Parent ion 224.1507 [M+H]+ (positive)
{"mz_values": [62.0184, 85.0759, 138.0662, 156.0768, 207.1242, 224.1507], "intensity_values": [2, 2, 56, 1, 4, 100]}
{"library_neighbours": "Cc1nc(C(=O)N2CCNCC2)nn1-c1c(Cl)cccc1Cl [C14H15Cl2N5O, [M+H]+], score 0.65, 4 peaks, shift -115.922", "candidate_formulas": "C10H17N5O (+0.5 ppm), C7H18FN5O2 (-4.6 ppm)", "formula": "C10H17N5O", "fragments": "207.1242 C10H15N4O+; 138.0662 C6H8N3O+", "smiles": "O=C(N)c1nn(C)cc1CN1CCC(N)C1", "instrument": "Orbitrap ID-X", "collision_energy": "20% (normalized)"}
